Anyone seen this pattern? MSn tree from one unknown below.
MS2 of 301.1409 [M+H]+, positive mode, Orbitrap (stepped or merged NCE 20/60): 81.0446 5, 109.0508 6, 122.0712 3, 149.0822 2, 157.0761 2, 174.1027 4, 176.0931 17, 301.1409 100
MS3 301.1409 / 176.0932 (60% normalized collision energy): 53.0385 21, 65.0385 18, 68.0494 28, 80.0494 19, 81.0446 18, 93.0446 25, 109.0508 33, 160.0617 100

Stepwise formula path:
C14H17N6O2+, minus C6H7NO2 gives C8H10N5+
1. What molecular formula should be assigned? C14H16N6O2
2. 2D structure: Cc1nc2ncnn2c(N2CC3C(=O)N(C)C(=O)C3C2)c1C
